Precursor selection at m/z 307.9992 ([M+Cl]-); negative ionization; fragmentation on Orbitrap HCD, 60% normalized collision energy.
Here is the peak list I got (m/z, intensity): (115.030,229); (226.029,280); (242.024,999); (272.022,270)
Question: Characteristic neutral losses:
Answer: ClH (hydrogen chloride) to 272.022
Question: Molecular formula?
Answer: C13H8ClN3O2
Question: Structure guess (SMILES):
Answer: O=[N+]([O-])c1ccc2nc(-c3ccc(Cl)cc3)[nH]c2c1
